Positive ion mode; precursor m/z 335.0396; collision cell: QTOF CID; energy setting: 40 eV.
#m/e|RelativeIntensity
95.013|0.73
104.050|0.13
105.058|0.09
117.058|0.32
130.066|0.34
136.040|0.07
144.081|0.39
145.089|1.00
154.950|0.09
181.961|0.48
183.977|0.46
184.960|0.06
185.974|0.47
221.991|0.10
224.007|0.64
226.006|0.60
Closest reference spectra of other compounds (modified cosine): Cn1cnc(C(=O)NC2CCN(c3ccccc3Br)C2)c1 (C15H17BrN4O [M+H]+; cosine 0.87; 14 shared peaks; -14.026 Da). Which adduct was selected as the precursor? [M+H]+. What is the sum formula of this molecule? C15H15BrN2O2. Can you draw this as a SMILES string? c1(N2CCC(NC(=O)c3ccco3)C2)ccccc1Br.
